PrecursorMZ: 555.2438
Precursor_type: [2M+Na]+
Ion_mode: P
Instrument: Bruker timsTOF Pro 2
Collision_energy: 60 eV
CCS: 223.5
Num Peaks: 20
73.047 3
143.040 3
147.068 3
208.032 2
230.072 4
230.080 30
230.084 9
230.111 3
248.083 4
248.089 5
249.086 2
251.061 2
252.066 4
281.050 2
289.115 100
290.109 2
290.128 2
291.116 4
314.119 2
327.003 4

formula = C13H18N2O4
precursor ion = C26H36N4NaO8+
fragments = 289.115 C13H18N2NaO4+, 248.089 C11H15NNaO4+, 230.080 C11H13NNaO3+
smiles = Cc1ccc(C(=O)N2CCCC(O)(CC(N)=O)C2)o1
